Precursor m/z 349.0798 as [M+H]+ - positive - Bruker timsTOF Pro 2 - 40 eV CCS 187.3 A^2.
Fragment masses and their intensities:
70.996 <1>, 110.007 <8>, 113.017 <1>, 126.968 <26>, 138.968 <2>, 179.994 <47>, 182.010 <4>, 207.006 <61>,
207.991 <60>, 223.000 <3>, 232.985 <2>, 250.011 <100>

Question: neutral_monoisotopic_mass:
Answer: 348.0715
Question: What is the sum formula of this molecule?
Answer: C15H16N4O2S2
Question: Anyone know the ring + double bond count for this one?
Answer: 10
Question: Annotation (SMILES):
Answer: CC(=O)NC(C)(C)c1noc(-c2sc(-c3ccsc3)nc2C)n1
